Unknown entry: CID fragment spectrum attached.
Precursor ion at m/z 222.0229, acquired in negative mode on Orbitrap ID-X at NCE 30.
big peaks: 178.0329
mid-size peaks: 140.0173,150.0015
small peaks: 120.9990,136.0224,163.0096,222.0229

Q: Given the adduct [M-H]-, what is the neutral mass? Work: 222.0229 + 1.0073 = 223.0302 Da.
My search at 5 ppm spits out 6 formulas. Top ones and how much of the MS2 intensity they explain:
C8H11F2NS2 +0.4 ppm, 2%
C10H9NO3S -0.6 ppm, 100%
C5H10ClN5OS +3.2 ppm, 10%
With C10H9NO3S, the peak at m/z 178.0329 becomes C9H8NOS-; with C5H10ClN5OS it stays unassigned.
Fragment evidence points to C10H9NO3S; deviation -0.6 ppm, 7 rings plus double bonds.
With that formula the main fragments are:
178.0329 C9H8NOS-, loss of carbon dioxide (CO2)
150.0015 C7H4NOS-, loss of C3H4O2
140.0173 C6H6NOS-, loss of C4H2O2
Structural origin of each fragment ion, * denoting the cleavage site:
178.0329 *c1ccc2c(c1)NC(=O)CCS2
The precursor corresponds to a C10H9NO3S species with structure c1cc(C(=O)O)cc2c1SCCC(=O)N2.
